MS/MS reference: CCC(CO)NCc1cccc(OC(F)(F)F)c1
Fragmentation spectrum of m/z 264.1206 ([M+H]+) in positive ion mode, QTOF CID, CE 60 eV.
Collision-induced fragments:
over 30%: m/z 109.0451, 83.0291, 68.9947 [CF3+]
5 to 30%: m/z 175.0373 [C8H6F3O+], 89.0385 [C7H5+], 78.0463 [C6H6+]
up to 5%: m/z 127.0357 [C7H5F2+], 106.0418 [C7H6O+], 77.0385 [C6H5+]
Collision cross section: 157.6
